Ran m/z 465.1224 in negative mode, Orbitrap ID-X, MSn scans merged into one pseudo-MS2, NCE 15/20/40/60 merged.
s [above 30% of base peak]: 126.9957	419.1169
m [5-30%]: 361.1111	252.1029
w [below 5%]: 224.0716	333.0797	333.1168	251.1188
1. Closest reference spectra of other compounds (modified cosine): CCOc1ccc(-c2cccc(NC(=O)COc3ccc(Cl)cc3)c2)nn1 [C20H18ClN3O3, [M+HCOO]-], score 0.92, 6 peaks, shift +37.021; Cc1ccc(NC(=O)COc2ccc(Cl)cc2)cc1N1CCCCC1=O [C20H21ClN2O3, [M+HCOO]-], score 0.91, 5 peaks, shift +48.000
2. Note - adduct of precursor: [M+HCOO]-
3. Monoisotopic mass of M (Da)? 420.1241
4. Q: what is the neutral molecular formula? C24H21ClN2O3
5. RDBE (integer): 15
6. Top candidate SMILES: c1(C(=O)N2CCCc3ccc(NC(=O)COc4ccc(Cl)cc4)cc32)ccccc1
7. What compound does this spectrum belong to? N-(1-benzoyl-1,2,3,4-tetrahydroquinolin-7-yl)-2-(4-chlorophenoxy)acetamide
